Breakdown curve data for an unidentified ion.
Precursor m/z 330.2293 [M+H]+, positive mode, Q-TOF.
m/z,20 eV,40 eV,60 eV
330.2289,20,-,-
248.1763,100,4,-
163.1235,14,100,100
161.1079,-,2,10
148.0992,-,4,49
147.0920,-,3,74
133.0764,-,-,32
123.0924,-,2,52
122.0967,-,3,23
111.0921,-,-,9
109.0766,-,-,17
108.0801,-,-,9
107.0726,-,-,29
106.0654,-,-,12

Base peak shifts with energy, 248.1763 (C14H22N3O+) first, then 163.1235 (C10H15N2+) at the top of the ramp.
1. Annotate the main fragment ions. 248.1763 C14H22N3O+, 163.1235 C10H15N2+, 148.0992 C9H12N2+, 147.0920 C9H11N2+, 133.0764 C8H9N2+, 123.0924 C7H11N2+, 122.0967 C8H12N+, 109.0766 C6H9N2+
2. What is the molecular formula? C18H27N5O
3. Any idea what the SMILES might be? Cc1nn(C)c(C)c1C1CCCN1C(=O)CCCn1ccnc1C
